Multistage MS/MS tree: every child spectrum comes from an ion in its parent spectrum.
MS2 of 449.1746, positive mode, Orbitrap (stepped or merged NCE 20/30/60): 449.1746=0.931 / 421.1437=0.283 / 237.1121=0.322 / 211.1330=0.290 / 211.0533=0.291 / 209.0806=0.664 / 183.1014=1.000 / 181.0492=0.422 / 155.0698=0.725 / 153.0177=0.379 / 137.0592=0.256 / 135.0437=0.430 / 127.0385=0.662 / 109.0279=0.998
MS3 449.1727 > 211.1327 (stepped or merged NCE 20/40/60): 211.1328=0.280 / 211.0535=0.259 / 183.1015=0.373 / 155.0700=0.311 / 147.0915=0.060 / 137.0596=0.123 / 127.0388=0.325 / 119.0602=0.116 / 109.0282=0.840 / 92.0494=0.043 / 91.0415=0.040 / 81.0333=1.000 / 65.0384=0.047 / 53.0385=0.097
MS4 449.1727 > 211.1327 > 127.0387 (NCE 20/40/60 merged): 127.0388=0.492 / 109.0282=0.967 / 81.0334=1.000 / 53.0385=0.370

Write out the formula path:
C22H29N2O6S+ -(C10H10N2O3S)-> C12H19O3+
1. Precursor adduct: [M+H]+
2. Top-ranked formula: C22H28N2O6S
3. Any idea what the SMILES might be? CCOc1cc(C(=O)Nc2ccc(N3CCCS3(=O)=O)cc2)cc(OCC)c1OCC
